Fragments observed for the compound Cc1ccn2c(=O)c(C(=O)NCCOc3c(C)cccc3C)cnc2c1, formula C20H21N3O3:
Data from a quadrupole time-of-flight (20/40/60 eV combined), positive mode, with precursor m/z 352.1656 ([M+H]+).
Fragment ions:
92.050,46
119.061,20
145.077,7
146.085,9
159.093,5
161.072,4
174.080,16
186.067,7
187.051,100
230.094,19
352.167,70
Ion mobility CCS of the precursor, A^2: 187.0
